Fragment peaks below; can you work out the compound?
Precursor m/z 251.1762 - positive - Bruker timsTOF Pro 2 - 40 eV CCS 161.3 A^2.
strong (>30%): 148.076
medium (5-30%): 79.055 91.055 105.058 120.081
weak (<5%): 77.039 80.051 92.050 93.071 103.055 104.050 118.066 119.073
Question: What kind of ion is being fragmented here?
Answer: [M+H]+
Question: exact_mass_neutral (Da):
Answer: 250.1681
Question: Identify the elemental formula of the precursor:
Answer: C14H23N2O2+
Question: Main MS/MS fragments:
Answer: 148.076 C9H10NO+, 120.081 C8H10N+, 105.058 C7H7N+
Question: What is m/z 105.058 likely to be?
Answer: C7H7N+
Question: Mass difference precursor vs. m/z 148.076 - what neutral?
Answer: C5H13NO
Question: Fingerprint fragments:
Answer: 77.039 = phenyl
Question: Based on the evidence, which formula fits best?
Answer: C14H22N2O2
Question: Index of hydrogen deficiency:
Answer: 5
Question: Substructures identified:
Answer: amide; alcohol; aniline nitrogen; benzene ring
Question: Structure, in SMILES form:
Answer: c1(N(C)C)ccc(C(=O)NC(CO)C(C)C)cc1
